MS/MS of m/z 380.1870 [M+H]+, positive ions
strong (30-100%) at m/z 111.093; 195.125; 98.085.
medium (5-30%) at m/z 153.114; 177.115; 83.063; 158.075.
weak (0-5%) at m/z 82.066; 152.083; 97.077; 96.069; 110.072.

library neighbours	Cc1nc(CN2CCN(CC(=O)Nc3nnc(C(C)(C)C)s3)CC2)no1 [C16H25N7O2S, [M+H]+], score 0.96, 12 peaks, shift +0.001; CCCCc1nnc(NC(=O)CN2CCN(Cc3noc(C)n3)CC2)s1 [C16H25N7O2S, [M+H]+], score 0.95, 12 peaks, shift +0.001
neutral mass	379.1790
candidate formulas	C18H28F3NO2S (+1.2 ppm), C16H25N7O2S (+1.8 ppm), C13H24ClF2N9 (-3.7 ppm), C23H26ClN3 (-4.8 ppm), C9H25F3N9O2P (-6.2 ppm); 67 CHNOPSFCl formulas within 10 ppm
formula	C16H25N7O2S
fragments	195.125 C9H15N4O+, 177.115 C9H13N4+, 153.114 C7H13N4+, 111.093 C6H11N2+, 98.085 C5H10N2+
groups	amide; tertiary amine; piperazine
smiles	Cc1nc(CN2CCN(CC(=O)Nc3nnc(CC(C)C)s3)CC2)no1
instrument	Bruker timsTOF Pro 2
collision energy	40 eV
ccs	201.2
